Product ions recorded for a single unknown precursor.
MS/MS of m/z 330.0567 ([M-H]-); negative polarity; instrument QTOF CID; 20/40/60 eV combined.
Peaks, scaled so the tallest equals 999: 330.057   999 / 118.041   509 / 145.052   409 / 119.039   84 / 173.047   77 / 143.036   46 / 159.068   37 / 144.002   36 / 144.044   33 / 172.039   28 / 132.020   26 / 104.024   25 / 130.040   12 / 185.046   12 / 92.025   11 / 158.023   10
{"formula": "C15H11ClFN5O", "smiles": "N#Cc1cnc(NC2CCN(c3ccc(Cl)c(F)c3)C2=O)cn1"}
